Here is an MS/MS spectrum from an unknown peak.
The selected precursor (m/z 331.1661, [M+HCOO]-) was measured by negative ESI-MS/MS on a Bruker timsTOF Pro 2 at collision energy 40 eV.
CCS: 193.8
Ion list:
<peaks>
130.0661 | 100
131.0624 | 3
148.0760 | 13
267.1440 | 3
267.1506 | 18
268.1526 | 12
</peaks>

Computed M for [M+HCOO]-: 331.1661 - 44.9982 = 286.1679
Elemental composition C17H22N2O2 (-0.8 ppm, RDBE 8), picked from 18 formulas within 10 ppm.
Formulas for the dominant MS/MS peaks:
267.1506 C17H19N2O-, loss of CH4O3
148.0760 C9H10NO-, loss of C9H13NO3
130.0661 C9H8N-, loss of C9H15NO4
Assign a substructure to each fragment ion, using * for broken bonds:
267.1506 *C1Cc2ccccc2C1NC(=O)NCC1CC=CCC1
148.0760 *NC1c2ccccc2CC1O
130.0661 *NC1c2ccccc2CC1*
Identified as O=C(NCC1CC=CCC1)NC1c2ccccc2CC1O (molecular formula C17H22N2O2).
